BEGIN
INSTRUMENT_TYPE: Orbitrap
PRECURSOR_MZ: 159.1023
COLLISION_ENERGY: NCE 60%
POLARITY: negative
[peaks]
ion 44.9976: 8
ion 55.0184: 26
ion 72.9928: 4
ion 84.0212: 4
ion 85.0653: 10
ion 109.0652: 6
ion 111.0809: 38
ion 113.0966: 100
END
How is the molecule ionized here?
[M-H]-
Fragment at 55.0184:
C3H3O-
Which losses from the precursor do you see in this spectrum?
CH2O2 (formic acid (or H2O + CO)) to 113.0966
So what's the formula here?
C8H16O3
Determine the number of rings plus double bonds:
1
Class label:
Hydroxy acids and derivatives
Identify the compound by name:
2-HYDROXYOCTANOIC ACID
Give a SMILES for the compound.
CCCCCCC(O)C(=O)O
